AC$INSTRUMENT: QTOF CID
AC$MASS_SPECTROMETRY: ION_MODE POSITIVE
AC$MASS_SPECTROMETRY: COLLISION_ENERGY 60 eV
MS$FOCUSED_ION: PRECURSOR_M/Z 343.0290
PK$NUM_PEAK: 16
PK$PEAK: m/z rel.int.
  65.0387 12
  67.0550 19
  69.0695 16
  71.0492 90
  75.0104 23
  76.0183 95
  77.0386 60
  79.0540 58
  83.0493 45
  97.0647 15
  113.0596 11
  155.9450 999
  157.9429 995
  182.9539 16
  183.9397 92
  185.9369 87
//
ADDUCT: [M+H]+
NEUTRAL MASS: 342.0215
PRECURSOR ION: C13H16BrN2O4+
FRAGMENTS: 183.9397 C6H3BrNO+, 155.9450 C5H3BrN+, 83.0493 C5H7O+, 79.0540 C6H7+, 77.0386 C6H5+, 76.0183 C5H2N+, 71.0492 C4H7O+
FORMULA: C13H15BrN2O4
RDBE: 7
GROUPS: carboxylic acid; amide; pyridine; aryl bromide
SMILES: O=C(O)CC1(NC(=O)c2ccc(Br)cn2)CCOCC1
